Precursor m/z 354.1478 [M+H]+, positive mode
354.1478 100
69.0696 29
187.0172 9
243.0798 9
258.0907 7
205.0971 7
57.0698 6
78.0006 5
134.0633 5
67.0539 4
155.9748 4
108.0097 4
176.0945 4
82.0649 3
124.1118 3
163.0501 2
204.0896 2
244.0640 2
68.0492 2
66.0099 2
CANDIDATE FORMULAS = C19H19F4NO (+0.7 ppm), C16H23N3O4S (-1.1 ppm), C16H20F5NO2 (-2.5 ppm), C15H21FN5O2P (-3.3 ppm), C22H18F3N (+3.9 ppm); 32 CHNOPSFCl formulas within 5 ppm
FORMULA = C16H23N3O4S
DIAGNOSTIC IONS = 57.0698 = butyl cation
NAME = N-butyl-4-(5-cyclopentyl-1,3,4-oxadiazol-2-yl)-N-methylfuran-2-sulfonamide
SMILES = CCCCN(C)S(=O)(=O)c1cc(-c2nnc(C3CCCC3)o2)co1
INSTRUMENT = Orbitrap ID-X, MSn scans merged into one pseudo-MS2
COLLISION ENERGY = merged NCE 20/40/45/60
